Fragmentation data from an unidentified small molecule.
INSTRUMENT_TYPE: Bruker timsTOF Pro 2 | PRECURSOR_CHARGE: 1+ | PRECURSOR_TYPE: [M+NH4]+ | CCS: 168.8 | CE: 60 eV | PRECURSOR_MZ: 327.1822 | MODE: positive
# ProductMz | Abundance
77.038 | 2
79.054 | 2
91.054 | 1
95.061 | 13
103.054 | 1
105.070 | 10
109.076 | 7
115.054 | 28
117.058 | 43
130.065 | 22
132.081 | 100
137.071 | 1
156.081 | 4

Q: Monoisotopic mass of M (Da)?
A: 309.1477
Q: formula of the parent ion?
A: C18H23N4O2+
Q: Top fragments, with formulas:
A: 132.081 C9H10N+; 130.065 C9H8N+; 117.058 C8H7N+; 115.054 C9H7+; 105.070 C8H9+
Q: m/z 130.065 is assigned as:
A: C9H8N+
Q: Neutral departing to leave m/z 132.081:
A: C9H13N3O2
Q: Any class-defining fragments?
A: 77.038 = phenyl
Q: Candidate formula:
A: C18H19N3O2
Q: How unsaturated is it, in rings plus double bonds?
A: 11
Q: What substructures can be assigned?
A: amide, aniline nitrogen, benzene ring
Q: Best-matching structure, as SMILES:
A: CN(C)c1cccc(C(=O)N2c3ccccc3CC2C(N)=O)c1
